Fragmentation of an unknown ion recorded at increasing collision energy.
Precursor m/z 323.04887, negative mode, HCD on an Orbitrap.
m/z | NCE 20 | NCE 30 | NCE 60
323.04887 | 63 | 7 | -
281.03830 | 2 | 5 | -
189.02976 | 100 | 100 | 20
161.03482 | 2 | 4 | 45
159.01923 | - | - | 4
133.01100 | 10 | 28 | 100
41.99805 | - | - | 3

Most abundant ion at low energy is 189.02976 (C9H5N2O3-); at high energy it is 133.01100 (C8H5S-).
Which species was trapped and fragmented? [M-H]-. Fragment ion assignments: 189.02976 C9H5N2O3-; 161.03482 C8H5N2O2-; 133.01100 C8H5S-. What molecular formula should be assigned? C17H12N2O3S. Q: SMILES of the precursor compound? O=C1COc2ccc(NC(=O)c3cc4ccccc4s3)cc2N1. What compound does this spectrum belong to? N-(3-oxo-3,4-dihydro-2H-1,4-benzoxazin-6-yl)-1-benzothiophene-2-carboxamide.
